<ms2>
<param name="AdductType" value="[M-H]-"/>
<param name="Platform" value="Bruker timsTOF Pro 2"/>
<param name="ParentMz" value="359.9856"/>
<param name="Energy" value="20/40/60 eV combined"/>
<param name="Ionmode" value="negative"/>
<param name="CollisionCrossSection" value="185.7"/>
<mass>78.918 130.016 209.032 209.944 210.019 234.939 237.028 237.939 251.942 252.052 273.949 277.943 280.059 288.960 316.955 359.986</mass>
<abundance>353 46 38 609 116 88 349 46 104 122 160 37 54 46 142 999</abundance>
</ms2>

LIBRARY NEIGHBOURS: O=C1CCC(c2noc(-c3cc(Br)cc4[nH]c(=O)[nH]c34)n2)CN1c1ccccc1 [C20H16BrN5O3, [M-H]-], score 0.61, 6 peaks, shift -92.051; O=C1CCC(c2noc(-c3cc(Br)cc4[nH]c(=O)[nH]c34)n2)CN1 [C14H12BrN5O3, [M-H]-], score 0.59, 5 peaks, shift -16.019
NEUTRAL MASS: 360.9923
FORMULA: C12H8BrN7O2
NAME: 6-bromo-4-[3-(1-methyl-1H-1,2,3-triazol-4-yl)-1,2,4-oxadiazol-5-yl]-2,3-dihydro-1H-1,3-benzodiazol-2-one
SMILES: Cn1cc(-c2noc(-c3cc(Br)cc4[nH]c(=O)[nH]c34)n2)nn1
